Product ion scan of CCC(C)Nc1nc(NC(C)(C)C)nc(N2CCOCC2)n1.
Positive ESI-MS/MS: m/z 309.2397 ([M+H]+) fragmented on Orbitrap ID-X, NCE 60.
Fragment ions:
+++, over 30% | 111.0665	153.0883	197.1145 [C7H13N6O+]
++, 5 to 30% | 57.0698 [C4H9+]	85.0508	253.1770 [C11H21N6O+]
+, up to 5% | 44.0495 [C2H6N+]	86.0712
